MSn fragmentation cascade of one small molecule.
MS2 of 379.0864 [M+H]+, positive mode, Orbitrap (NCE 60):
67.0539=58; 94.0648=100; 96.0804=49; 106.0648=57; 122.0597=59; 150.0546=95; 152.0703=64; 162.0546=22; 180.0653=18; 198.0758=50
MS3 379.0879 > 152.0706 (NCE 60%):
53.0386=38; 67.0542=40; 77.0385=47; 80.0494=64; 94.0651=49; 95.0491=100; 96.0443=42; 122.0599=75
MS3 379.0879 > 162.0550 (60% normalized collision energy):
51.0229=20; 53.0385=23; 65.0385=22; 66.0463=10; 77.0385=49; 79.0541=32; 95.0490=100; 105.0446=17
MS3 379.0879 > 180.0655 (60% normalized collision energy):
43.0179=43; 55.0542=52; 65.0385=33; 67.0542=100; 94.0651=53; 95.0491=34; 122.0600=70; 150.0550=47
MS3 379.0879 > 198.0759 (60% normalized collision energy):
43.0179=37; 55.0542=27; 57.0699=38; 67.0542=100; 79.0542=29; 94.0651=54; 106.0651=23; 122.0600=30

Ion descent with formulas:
C18H20ClN2O3S+ -(C10H10ClNOS)-> C8H10NO2+
C18H20ClN2O3S+ -(C9H12ClNOS)-> C9H8NO2+
C18H20ClN2O3S+ -(C9H10ClNS)-> C9H10NO3+
Proposed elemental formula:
C18H19ClN2O3S
Which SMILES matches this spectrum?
O=C(c1coc(C2CCOCC2)n1)N1CCCSc2ccc(Cl)cc21
